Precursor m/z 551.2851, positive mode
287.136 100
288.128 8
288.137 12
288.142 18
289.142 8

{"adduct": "[2M+Na]+", "neutral_mass": "264.1474", "formula": "C14H20N2O3", "instrument": "Bruker timsTOF Pro 2", "collision_energy": "40 eV", "ccs": "238.4"}
